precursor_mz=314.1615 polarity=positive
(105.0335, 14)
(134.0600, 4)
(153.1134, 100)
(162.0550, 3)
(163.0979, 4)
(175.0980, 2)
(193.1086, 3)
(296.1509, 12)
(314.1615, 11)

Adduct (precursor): [M+H]+. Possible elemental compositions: C8H21ClFN9O (+0.2 ppm), C13H28FNO2S2 (-1.0 ppm), C16H19N5O2 (+1.1 ppm), C16H27NOS2 (+2.6 ppm); 12 CHNOPSFCl formulas within 5 ppm. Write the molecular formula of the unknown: C16H19N5O2. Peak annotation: 296.1509 C16H18N5O+; 163.0979 C8H11N4+; 153.1134 C7H13N4+; 134.0600 C8H8NO+; 105.0335 C7H5O+. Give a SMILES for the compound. CN(C)c1ccnc(CNC(=O)CNC(=O)c2ccccc2)n1. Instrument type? Orbitrap ID-X. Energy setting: NCE 30%.
